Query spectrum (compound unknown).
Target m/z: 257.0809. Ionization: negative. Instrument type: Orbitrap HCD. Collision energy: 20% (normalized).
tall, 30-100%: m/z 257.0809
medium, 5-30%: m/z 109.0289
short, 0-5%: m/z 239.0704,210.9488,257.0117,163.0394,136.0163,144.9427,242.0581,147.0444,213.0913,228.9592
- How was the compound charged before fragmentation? [M-H]-
- Formula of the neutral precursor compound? C15H14O4
- Anyone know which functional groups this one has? ketone, phenol, benzene ring
- Structure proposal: CC(C(=O)c1ccc(O)cc1O)c1ccc(O)cc1
- Common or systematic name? O-Desmethylangolensin
